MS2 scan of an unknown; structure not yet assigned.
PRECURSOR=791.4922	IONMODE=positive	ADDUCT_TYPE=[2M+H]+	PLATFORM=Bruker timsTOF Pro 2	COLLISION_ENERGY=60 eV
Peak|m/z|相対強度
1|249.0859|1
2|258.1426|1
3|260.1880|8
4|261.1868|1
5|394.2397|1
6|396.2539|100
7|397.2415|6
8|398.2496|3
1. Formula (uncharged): C21H29N7O
2. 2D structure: CN1CC2CN(c3cc4c(nn3)CCN(C(=O)NCC3(CC#N)CC3)C4)CC2C1
